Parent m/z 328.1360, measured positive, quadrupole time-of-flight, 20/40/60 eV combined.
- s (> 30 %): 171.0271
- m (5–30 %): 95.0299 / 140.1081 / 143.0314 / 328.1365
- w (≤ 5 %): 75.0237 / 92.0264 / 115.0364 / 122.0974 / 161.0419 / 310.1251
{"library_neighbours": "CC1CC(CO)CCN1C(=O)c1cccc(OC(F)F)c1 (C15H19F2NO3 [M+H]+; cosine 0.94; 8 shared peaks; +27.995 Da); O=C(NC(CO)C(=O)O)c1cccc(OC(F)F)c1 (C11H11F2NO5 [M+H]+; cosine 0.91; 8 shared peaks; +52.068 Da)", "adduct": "[M+H]+", "formula": "C16H19F2NO4", "fragments": "310.1251 C16H18F2NO3+, 171.0271 C8H5F2O2+, 143.0314 C7H5F2O+, 140.1081 C8H14NO+", "groups": "carboxylic acid, amide, benzene ring, piperidine", "smiles": "O=C(O)CCC1CCCCN1C(=O)c1cccc(OC(F)F)c1", "name": "3-{1-[3-(difluoromethoxy)benzoyl]piperidin-2-yl}propanoic acid"}
